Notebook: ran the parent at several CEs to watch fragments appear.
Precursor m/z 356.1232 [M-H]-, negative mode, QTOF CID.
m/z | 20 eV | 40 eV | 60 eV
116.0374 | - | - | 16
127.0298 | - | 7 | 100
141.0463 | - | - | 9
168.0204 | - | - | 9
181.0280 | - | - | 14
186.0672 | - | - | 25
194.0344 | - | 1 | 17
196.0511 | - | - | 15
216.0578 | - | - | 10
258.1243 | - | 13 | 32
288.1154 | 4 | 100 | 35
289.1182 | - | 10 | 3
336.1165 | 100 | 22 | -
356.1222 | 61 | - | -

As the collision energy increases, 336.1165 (C16H16F2N3O3-) gives way to 127.0298 (C8H3N2-) as the dominant ion.
Q: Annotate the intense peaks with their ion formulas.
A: 336.1165 C16H16F2N3O3-; 288.1154 C15H15FN3O2-; 258.1243 C14H16N3O2-; 196.0511 C11H6N3O-; 194.0344 C11H4N3O-; 186.0672 C10H8N3O-; 127.0298 C8H3N2-
Q: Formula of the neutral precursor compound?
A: C16H18F3N3O3
Q: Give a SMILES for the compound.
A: CN(CC1CCCO1)C(=O)c1ccc2c(c1)[nH]c(=O)n2CC(F)(F)F
